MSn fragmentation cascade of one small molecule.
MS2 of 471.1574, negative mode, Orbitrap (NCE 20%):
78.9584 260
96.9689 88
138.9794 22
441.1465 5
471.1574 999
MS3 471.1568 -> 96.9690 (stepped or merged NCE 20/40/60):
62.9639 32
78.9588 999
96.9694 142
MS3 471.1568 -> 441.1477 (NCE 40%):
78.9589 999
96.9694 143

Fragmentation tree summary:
C22H29FO8P- -(C22H27FO4)-> H2O4P-
C22H29FO8P- -(CH2O)-> C21H27FO7P-
ADDUCT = [M-H]-
FORMULA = C22H30FO8P
CLASS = Lipids and lipid-like molecules > Steroids and steroid derivatives > Pregnane steroids
SMILES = CC1CC2C3CCC4=CC(=O)C=CC4(C)C3(F)C(O)CC2(C)C1(O)C(=O)COP(=O)(O)O
